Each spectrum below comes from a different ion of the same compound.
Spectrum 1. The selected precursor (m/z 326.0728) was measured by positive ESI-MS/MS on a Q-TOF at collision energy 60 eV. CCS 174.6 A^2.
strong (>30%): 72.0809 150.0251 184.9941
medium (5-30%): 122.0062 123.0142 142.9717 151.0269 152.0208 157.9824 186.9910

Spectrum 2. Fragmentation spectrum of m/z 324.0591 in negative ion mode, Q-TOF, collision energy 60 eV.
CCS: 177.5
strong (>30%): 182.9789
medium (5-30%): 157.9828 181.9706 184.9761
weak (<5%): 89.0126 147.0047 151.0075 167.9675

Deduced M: 325.0655 from 326.0728 as [M+H]+; 325.0664 from 324.0591 as [M-H]-.
Question: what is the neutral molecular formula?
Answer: C14H16ClN3O2S
Question: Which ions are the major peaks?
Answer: from the [M-H]- precursor, 182.9789 C7H4ClN2S-; 181.9706 C7H3ClN2S-; 167.9675 C7H3ClNS-
Question: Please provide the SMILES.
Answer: CC(=O)NC(C(=O)Nc1nc2ccc(Cl)cc2s1)C(C)C
Question: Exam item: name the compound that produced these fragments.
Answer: N-(6-chloro-1,3-benzothiazol-2-yl)-2-acetamido-3-methylbutanamide
